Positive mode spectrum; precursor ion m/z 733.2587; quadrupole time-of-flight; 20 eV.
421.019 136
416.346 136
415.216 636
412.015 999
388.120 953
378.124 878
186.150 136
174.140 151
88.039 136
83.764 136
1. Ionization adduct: [2M+Na]+
2. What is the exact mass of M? 355.1332
3. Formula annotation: C19H18FN3O3
4. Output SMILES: Cc1ccc(NC(=O)CCCc2nc(-c3ccc(F)cc3)no2)c(O)c1
